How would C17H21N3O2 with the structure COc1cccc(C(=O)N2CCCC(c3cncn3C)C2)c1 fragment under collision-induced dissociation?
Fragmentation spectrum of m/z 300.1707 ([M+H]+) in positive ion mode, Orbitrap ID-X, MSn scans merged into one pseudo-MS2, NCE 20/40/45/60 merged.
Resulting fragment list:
strong (>30%): 300.171 [C17H22N3O2+] 135.044 [C8H7O2+]
medium (5-30%): 125.059 92.026 [C6H4O+] 95.049 [C6H7O+]
weak (<5%): 107.049 [C7H7O+] 105.045 [C6H5N2+] 149.107 [C9H13N2+] 51.023 [C4H3+]
